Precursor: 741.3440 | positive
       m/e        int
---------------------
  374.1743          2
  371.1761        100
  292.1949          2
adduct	[2M+H]+
formula	C16H26N4O4S
rdbe	6
instrument	Bruker timsTOF Pro 2
collision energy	20 eV
ccs	267.1
